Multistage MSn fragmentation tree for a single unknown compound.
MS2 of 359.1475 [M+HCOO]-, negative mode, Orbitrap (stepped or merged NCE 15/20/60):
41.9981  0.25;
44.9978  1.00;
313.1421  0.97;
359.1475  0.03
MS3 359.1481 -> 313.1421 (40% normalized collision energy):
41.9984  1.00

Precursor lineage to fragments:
C16H19N6O4- -(CH2O2)-> C15H17N6O2-
Q: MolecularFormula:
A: C15H18N6O2
Q: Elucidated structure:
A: NC(=O)c1ccc(C(=O)N2CCCC(Cn3ccnn3)C2)nc1
